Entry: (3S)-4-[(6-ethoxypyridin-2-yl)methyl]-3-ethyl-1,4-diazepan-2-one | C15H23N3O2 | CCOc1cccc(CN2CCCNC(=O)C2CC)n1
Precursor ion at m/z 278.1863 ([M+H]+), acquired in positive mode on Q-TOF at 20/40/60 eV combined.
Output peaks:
strong (>30%): 136.077 [C8H10NO+] 165.103 [C9H13N2O+] 179.119 [C10H15N2O+] 250.192 [C14H24N3O+]
medium (5-30%): 80.050 [C5H6N+] 98.097 [C6H12N+] 108.045 [C6H6NO+] 137.073 [C7H9N2O+] 151.088 [C8H11N2O+] 153.103 [C8H13N2O+] 207.150 [C12H19N2O+] 278.187 [C15H24N3O2+]
Collision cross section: 163.7
